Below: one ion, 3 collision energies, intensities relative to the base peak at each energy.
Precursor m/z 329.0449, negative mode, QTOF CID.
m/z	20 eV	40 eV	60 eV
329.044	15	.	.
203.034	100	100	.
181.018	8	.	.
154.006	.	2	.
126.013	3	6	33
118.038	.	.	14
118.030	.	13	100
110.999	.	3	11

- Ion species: [M-H]-
- Which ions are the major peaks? 126.013 C6H5ClN-; 110.999 C6H4Cl-
- what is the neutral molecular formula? C15H11ClN4O3
- Output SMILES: O=[N+]([O-])c1cccc(-c2noc(CNc3ccc(Cl)cc3)n2)c1
